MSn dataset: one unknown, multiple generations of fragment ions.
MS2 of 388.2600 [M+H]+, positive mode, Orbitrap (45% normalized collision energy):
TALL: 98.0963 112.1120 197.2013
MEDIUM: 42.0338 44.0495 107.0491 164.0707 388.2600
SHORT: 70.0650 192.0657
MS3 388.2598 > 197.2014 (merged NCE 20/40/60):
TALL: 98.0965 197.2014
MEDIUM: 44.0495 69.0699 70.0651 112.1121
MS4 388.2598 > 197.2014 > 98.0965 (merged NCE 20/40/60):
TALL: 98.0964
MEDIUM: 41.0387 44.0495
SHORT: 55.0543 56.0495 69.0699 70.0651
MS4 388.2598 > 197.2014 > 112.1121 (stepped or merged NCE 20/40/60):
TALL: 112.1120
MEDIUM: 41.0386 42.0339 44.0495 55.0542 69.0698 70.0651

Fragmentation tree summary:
C22H34N3O3+ -(C10H9NO3)-> C12H25N2+ -(C6H13N)-> C6H12N+
C22H34N3O3+ -(C10H9NO3)-> C12H25N2+ -(C5H11N)-> C7H14N+
- Formula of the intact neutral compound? C22H33N3O3
- Translate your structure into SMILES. CC1CCN(CC2CCCN(C(=O)CNC(=O)COc3ccccc3)C2)CC1
